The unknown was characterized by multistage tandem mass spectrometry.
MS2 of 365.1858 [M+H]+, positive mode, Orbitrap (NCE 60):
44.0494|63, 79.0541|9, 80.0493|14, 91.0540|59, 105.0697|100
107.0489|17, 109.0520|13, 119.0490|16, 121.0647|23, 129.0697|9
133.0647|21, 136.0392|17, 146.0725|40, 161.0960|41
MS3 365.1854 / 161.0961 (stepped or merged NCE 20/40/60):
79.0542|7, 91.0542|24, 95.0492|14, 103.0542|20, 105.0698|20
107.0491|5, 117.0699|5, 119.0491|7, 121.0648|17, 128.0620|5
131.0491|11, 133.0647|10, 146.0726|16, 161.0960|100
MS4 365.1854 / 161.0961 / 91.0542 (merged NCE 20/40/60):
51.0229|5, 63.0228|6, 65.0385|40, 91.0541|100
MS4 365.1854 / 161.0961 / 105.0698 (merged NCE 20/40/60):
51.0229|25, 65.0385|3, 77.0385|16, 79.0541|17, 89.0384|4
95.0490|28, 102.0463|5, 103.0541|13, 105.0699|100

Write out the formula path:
C22H25N2O3+, minus C11H12N2O2 gives C11H13O+, minus C4H6O gives C7H7+
C22H25N2O3+, minus C11H12N2O2 gives C11H13O+, minus C3H4O gives C8H9+
Question: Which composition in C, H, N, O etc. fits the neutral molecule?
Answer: C22H24N2O3
Question: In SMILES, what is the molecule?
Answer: COc1ccccc1C1(CNC(=O)C2CN(C)C(=O)c3ccccc32)CC1
